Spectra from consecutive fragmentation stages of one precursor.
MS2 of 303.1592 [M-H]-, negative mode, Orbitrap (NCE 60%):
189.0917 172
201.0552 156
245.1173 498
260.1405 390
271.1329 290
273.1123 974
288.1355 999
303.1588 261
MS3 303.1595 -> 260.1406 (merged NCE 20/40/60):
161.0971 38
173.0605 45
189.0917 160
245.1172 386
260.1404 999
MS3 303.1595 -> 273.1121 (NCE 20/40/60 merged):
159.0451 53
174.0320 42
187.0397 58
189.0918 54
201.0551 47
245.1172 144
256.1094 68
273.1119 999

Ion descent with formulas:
C18H23O4- -(C2H3O)-> C16H20O3-
C18H23O4- -(C2H6)-> C16H17O4-
formula: C18H24O4
name: 2,6-dihydroxy-7-methoxy-1,1,4a-trimethyl-3,4,10,10a-tetrahydro-2H-phenanthren-9-one
smiles: C12(C)CCC(O)C(C)(C)C1CC(=O)c1cc(OC)c(O)cc12
reported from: Azadirachta indica
